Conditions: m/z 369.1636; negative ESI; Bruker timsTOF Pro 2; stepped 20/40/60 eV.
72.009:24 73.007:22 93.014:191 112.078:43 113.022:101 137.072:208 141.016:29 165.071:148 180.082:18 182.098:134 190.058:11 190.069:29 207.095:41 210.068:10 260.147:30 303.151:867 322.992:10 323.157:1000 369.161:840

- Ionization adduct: [M+HCOO]-
- Which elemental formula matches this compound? C17H22F2N2O2
- Note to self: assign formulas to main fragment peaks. 323.157 C17H21F2N2O2-; 303.151 C17H20FN2O2-; 137.072 C7H9N2O-; 113.022 C6H3F2-; 112.078 C6H10NO-; 93.014 C6H2F-
- Neutral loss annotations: CH2O2 (formic acid from the adduct) to 323.157
- Anyone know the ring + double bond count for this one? 7
- Any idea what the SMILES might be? CCCC(NC(=O)NC1C=CC(CO)C1)c1ccc(F)cc1F
